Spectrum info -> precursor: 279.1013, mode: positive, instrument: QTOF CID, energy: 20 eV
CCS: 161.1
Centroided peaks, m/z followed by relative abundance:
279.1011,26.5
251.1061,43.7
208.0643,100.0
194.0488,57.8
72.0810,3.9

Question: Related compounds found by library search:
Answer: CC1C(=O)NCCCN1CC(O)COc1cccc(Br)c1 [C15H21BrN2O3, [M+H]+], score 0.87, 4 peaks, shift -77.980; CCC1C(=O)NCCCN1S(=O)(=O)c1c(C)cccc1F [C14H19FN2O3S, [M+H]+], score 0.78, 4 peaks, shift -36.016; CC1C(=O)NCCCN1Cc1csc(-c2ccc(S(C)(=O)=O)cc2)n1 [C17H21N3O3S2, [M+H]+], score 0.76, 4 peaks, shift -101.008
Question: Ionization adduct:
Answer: [M+H]+
Question: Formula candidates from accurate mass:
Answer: C13H15ClN4O (+2.1 ppm), C12H20Cl2N2O (-4.5 ppm), C16H13F3O (+7.8 ppm); 34 CHNOPSFCl formulas within 10 ppm
Question: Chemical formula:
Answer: C13H15ClN4O
Question: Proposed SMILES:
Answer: CCN1CCN(c2nc(C)c(C#N)cc2Cl)CC1=O
Question: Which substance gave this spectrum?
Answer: 5-chloro-6-(4-ethyl-3-oxopiperazin-1-yl)-2-methylpyridine-3-carbonitrile
